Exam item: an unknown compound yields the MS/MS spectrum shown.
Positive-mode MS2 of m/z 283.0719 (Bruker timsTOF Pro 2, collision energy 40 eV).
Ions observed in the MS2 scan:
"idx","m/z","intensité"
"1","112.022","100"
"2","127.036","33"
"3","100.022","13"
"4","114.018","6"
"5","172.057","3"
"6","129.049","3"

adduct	[M+H]+
formula	C13H12F2N2OS
smiles	C(CNC(=O)Cc1c(F)cccc1F)c1nccs1
